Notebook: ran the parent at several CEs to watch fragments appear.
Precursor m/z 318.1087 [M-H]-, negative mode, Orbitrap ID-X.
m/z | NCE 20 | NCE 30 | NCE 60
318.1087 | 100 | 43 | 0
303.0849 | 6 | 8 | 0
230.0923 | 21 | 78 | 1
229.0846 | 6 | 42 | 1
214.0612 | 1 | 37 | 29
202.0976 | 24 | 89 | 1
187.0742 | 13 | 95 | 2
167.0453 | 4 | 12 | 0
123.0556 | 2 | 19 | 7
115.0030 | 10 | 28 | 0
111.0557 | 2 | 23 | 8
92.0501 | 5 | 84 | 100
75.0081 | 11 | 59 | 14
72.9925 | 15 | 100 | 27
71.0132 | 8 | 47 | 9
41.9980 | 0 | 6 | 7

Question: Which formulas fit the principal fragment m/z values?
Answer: 230.0923 C12H12N3O2-; 214.0612 C11H8N3O2-; 202.0976 C11H12N3O-; 167.0453 C7H7N2O3-; 115.0030 C4H3O4-; 111.0557 C5H7N2O-; 75.0081 C2H3O3-; 72.9925 C2HO3-
Question: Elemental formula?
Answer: C15H17N3O5
Question: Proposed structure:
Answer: Cc1c(NC(=O)COCC(=O)O)c(=O)n(-c2ccccc2)n1C
